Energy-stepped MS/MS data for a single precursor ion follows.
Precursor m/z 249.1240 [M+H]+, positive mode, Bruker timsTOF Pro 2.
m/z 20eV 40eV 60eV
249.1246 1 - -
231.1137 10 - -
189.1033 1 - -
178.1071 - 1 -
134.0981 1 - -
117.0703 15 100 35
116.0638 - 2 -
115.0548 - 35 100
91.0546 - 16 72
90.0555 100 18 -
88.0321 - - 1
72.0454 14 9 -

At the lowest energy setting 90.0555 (C3H8NO2+) is the base peak; at the highest, 115.0548 (C9H7+) is.
What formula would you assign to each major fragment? 231.1137 C13H15N2O2+, 117.0703 C9H9+, 115.0548 C9H7+, 91.0546 C7H7+, 90.0555 C3H8NO2+, 72.0454 C3H6NO+
Candidate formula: C13H16N2O3
Identify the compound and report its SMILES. O=C(O)CCNC(=O)NC1Cc2ccccc2C1
